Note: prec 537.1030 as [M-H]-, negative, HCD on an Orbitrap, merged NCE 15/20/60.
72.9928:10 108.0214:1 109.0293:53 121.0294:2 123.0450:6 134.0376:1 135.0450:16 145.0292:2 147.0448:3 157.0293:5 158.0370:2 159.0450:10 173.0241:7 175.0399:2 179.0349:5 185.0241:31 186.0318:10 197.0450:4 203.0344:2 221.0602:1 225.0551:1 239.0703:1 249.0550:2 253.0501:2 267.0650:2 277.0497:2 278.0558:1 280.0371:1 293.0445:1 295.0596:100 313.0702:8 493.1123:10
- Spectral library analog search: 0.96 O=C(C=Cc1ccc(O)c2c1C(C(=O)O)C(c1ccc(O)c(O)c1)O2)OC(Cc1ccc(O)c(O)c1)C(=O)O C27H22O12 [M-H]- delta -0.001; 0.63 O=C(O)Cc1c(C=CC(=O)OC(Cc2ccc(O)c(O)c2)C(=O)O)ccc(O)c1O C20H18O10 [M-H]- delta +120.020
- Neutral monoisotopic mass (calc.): 538.1111
- What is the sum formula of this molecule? C27H22O12
- Major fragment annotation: 295.0596 C17H11O5-, 186.0318 C11H6O3-, 185.0241 C11H5O3-, 135.0450 C8H7O2-, 109.0293 C6H5O2-
- What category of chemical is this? Phenylpropanoids and polyketides > 2-arylbenzofuran flavonoids
- Best-matching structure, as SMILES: O=C(O)C=Cc1ccc(O)c2c1C(C(=O)OC(Cc1ccc(O)c(O)c1)C(=O)O)C(c1ccc(O)c(O)c1)O2
